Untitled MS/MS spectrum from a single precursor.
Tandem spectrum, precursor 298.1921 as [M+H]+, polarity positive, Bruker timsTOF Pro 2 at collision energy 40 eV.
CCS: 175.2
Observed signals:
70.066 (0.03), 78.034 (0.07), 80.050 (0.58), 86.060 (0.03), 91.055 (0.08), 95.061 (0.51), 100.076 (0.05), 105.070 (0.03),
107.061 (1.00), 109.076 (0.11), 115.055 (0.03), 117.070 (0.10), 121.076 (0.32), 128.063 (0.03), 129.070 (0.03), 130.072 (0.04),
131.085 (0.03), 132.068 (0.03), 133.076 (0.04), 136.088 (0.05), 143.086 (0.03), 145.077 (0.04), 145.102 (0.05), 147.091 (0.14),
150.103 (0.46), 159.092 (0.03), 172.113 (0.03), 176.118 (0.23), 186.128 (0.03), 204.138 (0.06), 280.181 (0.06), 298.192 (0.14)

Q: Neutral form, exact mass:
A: 297.1841
Q: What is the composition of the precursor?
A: C18H24N3O+
Q: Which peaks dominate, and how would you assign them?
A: 107.061 C6H7N2+, 95.061 C5H7N2+, 80.050 C5H6N+
Q: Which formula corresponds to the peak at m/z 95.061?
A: C5H7N2+
Q: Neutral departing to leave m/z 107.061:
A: C12H17NO
Q: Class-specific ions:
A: 91.055 = benzyl/tropylium
Q: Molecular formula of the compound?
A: C18H23N3O
Q: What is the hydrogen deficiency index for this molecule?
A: 9
Q: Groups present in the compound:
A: alcohol; tertiary amine; aniline nitrogen; benzene ring; pyridine; piperidine
Q: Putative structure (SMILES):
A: Nc1cc(CN2CCC(c3ccccc3)C(CO)C2)ccn1
Q: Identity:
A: [(3R,4R)-1-[(2-aminopyridin-4-yl)methyl]-4-phenylpiperidin-3-yl]methanol
